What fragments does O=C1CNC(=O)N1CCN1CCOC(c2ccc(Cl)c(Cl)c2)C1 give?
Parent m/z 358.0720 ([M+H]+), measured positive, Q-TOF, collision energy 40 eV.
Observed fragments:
m/z	rel_int [%]
127.0507	100
99.0555	63
200.0035	13
232.0298	8
170.0931	8
231.0214	4
165.0345	3
358.0729	3
213.0112	2
